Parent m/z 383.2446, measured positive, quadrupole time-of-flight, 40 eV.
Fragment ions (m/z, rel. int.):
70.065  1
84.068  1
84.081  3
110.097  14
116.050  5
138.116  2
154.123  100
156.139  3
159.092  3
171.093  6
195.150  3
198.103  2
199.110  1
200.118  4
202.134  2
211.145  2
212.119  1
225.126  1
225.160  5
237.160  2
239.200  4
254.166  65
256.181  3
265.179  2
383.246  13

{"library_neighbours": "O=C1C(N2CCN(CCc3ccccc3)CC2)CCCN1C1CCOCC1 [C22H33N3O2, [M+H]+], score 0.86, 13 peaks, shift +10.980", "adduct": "[M+H]+", "candidate_formulas": "C22H30N4O2 (+1.2 ppm), C14H35ClN8S (-5.4 ppm), C15H35FN6S2 (+6.4 ppm); 42 CHNOPSFCl formulas within 10 ppm", "formula": "C22H30N4O2", "smiles": "N#Cc1ccc(CN2CCN(C3CCCN(C4CCOCC4)C3=O)CC2)cc1"}
